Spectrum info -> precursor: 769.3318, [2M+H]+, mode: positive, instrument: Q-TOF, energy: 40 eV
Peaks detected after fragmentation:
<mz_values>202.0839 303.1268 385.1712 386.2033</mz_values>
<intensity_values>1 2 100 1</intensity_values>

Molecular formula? C20H24N4O2S
Parent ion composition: C40H49N8O4S2+
